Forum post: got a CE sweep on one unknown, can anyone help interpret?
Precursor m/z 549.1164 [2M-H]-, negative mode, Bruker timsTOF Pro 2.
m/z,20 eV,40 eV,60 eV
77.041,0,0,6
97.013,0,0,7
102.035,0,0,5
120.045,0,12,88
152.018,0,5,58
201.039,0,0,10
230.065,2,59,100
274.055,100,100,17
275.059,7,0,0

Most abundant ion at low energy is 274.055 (C14H12NO3S-); at high energy it is 230.065 (C13H12NOS-).
1. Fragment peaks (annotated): 274.055 C14H12NO3S-, 230.065 C13H12NOS-, 152.018 C7H6NOS-, 120.045 C7H6NO-
2. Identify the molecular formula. C14H13NO3S
3. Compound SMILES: O=C(O)c1cccc(C(=O)NCCc2ccsc2)c1
4. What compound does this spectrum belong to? 3-{[2-(thiophen-3-yl)ethyl]carbamoyl}benzoic acid
